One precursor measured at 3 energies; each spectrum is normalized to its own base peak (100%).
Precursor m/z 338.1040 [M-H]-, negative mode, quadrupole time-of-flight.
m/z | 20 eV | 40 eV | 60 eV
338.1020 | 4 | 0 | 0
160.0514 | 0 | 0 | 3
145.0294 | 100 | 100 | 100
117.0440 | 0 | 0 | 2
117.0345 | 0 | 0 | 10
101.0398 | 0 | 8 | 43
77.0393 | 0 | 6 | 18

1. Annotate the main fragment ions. 145.0294 C9H5O2-, 117.0345 C8H5O-, 101.0398 C8H5-, 77.0393 C6H5-
2. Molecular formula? C19H17NO5
3. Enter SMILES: COc1ccc(CNC(=O)c2cc(=O)c3ccccc3o2)cc1OC
4. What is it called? N-[(3,4-dimethoxyphenyl)methyl]-4-oxo-4H-chromene-2-carboxamide
